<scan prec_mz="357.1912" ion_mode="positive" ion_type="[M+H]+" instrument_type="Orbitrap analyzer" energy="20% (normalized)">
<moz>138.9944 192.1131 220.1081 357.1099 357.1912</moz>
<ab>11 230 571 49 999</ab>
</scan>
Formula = C19H24N4O3
Fragments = 220.1081 C11H14N3O2+; 192.1131 C10H14N3O+
Groups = amide, methoxy, benzene ring, piperidine
Smiles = COc1ccc(C)cc1NC(=O)C1CCCN(c2ccc(=O)n(C)n2)C1
